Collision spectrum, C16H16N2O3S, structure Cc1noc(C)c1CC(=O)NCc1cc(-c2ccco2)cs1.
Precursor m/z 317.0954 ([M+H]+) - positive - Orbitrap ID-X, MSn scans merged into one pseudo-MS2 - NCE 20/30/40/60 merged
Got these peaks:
163.0211 / 100 C9H7OS+
91.0541 / 45
135.0261 / 24 C8H7S+
134.0183 / 21 C8H6S+
317.0950 / 15 C16H17N2O3S+
65.0385 / 13
119.0490 / 6
102.0463 / 5
44.9794 / 4
138.0547 / 3 C7H8NO2+
90.0463 / 3
89.0385 / 2
110.0599 / 2 C6H8NO+
